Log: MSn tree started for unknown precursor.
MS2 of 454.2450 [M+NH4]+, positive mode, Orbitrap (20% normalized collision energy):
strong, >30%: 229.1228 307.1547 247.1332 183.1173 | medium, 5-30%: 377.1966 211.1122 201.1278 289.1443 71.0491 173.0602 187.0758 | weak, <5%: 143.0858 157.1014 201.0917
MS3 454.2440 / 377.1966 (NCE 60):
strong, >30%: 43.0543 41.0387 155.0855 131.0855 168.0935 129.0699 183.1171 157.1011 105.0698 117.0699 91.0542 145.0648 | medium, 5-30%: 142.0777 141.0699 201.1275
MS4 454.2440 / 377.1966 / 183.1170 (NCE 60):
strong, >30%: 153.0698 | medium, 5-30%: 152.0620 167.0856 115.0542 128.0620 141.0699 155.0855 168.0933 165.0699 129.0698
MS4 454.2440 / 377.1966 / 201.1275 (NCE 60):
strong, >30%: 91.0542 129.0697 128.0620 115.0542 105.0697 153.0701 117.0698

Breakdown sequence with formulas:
C23H36NO8+, minus C2H7NO2 gives C21H29O6+
Deduce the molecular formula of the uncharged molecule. C23H32O8. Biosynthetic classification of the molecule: Terpenoids; Sesquiterpenoids; Germacrane sesquiterpenoids. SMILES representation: C=C1C(=O)OC2CC(COC(=O)C(C)C)=C(C(C)CCCOC(C)=O)C(OC(C)=O)C12.
